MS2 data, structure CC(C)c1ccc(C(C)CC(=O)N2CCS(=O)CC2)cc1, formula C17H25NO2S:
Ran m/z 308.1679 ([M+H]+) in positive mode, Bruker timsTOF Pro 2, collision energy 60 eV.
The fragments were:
Product m/z	rel. int.
77.0391	110
79.0551	176
91.0550	572
103.0549	115
105.0707	1000
117.0704	691
119.0860	456
120.0484	109
128.0629	122
129.0705	279
132.0937	345
147.1172	484
CCS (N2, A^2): 178.4
